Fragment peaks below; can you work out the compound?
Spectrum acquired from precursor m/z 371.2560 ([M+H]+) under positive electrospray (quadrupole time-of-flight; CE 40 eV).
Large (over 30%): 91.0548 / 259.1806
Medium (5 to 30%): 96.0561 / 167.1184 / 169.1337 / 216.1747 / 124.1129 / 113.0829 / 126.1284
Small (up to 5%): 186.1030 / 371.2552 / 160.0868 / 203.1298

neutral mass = 370.2481
diagnostic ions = 91.0548 = benzyl/tropylium
formula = C20H30N6O
groups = tertiary amine; urea; benzene ring; piperidine
smiles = CCC1(CNC(=O)NC(C)c2nc[nH]n2)CCN(Cc2ccccc2)CC1
